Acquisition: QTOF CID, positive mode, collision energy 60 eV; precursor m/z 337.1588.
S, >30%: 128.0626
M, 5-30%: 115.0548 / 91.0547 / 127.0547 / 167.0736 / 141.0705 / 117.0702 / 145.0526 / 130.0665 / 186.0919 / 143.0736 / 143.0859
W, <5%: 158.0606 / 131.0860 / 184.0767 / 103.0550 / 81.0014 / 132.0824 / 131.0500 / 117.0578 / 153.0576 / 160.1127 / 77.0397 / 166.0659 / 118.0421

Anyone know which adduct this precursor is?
[M+H]+
Give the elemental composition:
C17H24N2O3S
Functional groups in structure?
urea, benzene ring
Elucidated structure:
c1ccccc1C1=CCCN(C(=O)NC(C)CCS(C)(=O)=O)C1
